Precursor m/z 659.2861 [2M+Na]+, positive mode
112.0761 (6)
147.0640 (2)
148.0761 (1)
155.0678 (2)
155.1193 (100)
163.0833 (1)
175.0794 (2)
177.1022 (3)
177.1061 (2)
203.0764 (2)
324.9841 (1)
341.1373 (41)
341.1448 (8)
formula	C16H19FN4O2
fragments	112.0761 C6H10NO+
smiles	CNC(=O)C1CCCN(Cc2nc(-c3ccc(F)cc3)no2)C1
instrument	Bruker timsTOF Pro 2
collision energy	60 eV
ccs	236.2
